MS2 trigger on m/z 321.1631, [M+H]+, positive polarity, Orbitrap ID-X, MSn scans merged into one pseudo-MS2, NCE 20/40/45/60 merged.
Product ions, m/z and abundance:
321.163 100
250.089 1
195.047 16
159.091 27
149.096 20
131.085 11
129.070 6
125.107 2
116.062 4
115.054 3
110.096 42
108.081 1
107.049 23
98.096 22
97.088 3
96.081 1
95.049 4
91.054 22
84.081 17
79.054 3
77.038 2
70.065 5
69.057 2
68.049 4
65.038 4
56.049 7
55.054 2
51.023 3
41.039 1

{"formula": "C17H24N2O2S", "smiles": "O=S(=O)(c1ccc2c(c1)CCCC2)N1CC(N2CCCC2)C1"}
